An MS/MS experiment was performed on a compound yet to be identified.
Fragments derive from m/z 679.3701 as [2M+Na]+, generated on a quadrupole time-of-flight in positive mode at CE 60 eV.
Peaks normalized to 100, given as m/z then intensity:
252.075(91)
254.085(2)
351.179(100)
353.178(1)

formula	C18H24N4O2
smiles	COc1ccc(Cn2ccc(NC(=O)N3CCCC3(C)C)n2)cc1
